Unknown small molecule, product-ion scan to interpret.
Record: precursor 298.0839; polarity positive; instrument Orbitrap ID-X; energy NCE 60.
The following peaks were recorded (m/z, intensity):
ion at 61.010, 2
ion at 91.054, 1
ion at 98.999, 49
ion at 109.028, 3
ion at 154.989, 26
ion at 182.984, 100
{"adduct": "[M+H]+", "formula": "C14H16ClNO4", "smiles": "C1(OC)CCN(C(=O)c2ccc(C(=O)O)cc2Cl)CC1"}
